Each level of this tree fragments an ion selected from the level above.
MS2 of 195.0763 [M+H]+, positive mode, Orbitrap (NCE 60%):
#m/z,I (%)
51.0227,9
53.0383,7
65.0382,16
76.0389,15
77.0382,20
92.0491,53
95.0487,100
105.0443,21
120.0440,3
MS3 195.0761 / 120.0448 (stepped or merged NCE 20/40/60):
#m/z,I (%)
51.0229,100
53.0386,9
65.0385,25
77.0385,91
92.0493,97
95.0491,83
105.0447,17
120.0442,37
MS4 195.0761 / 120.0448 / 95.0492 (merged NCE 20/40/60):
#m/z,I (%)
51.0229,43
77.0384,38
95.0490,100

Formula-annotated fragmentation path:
C9H11N2O3+, minus C2H5NO2 gives C7H6NO+
{"formula": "C9H10N2O3", "smiles": "O=C(O)CNC(=O)Nc1ccccc1", "name": "[(anilinocarbonyl)amino]acetic acid"}
